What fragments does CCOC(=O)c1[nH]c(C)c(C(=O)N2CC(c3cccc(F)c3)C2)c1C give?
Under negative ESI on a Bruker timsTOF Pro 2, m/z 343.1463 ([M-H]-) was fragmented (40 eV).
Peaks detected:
119.0612:22 121.0465:6 121.0543:5 122.0618:4 149.0720:90 150.0575:3 163.0526:12 165.0802:12 191.0831:31 193.0617:51 221.0931:100 271.1250:8 315.1149:5 343.1480:3
CCS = 191.6
